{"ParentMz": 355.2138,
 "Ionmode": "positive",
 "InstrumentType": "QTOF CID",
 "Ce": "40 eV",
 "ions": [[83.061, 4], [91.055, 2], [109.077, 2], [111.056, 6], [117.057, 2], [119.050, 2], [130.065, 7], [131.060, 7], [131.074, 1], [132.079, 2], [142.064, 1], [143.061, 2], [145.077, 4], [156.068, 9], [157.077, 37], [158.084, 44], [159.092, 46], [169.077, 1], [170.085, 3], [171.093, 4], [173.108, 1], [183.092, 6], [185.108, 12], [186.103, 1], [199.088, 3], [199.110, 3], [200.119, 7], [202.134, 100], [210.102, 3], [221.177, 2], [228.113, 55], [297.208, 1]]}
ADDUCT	[M+H]+
FORMULA	C20H26N4O2
SMILES	C=CC1OCCC1CNC(=O)N1CCN(c2cccc3[nH]ccc23)CC1
